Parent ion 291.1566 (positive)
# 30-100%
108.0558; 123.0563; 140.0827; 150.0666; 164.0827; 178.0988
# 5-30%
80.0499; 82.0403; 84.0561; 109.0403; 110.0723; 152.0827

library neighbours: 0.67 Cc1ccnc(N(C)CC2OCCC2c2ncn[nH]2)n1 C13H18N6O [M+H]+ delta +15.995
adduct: [M+H]+
neutral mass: 290.1491
candidate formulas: C13H18N6O2 (+0.7 ppm), C8H21F3N6S (-2.5 ppm), C7H20F2N6O4 (-7.2 ppm); 23 CHNOPSFCl formulas within 10 ppm
formula: C13H18N6O2
precursor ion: C13H19N6O2+
fragments: 178.0988 C9H12N3O+; 164.0827 C8H10N3O+; 150.0666 C7H8N3O+; 140.0827 C6H10N3O+; 123.0563 C6H7N2O+
groups: methoxy; pyrimidine
smiles: COc1nc(C)cc(NCC2CCC(c3ncn[nH]3)O2)n1
name: 2-methoxy-6-methyl-N-{[(2R,5S)-5-(1H-1,2,4-triazol-5-yl)oxolan-2-yl]methyl}pyrimidin-4-amine
instrument: Bruker timsTOF Pro 2
collision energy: 60 eV
ccs: 164.9
